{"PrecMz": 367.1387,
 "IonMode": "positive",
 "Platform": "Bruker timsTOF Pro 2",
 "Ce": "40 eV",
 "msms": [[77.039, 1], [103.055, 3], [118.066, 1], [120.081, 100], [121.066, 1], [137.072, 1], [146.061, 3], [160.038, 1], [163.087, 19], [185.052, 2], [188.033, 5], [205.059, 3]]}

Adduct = [M+H]+
Neutral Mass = 366.1304
Formula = C17H17F3N4O2
Fragments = 205.059 C8H8F3N2O+, 188.033 C8H5F3NO+
Smiles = c1cc(C(=O)NC(C)c2ccc(NC(N)=O)cc2)c(C)nc1C(F)(F)F
